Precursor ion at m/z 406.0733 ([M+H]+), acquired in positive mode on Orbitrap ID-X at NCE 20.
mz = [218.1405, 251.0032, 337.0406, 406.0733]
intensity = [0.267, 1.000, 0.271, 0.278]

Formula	C19H17Cl2N3O3
Smiles	CC1COC(Cn2cncn2)(c2ccc(Oc3ccc(Cl)cc3)cc2Cl)O1
Name	Difenoconazole
